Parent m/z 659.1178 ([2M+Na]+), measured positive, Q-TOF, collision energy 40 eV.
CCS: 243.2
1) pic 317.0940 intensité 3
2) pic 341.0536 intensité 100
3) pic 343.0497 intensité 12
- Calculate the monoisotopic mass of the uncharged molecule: 318.0638
- Molecular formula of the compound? C16H12F2N2OS
